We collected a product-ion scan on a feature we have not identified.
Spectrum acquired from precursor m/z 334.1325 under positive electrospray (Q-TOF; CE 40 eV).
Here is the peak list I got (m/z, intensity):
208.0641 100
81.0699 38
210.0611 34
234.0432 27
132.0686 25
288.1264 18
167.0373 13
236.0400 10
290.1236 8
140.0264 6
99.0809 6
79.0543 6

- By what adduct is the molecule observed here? [M+H]+
- From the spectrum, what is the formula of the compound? C17H20ClN3O2
- Library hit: N-[1-(4-chlorophenyl)-3-methyl-1H-pyrazol-5-yl]-5,5-dimethyloxolane-2-carboxamide
- Can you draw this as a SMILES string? Cc1cc(NC(=O)C2CCC(C)(C)O2)n(-c2ccc(Cl)cc2)n1
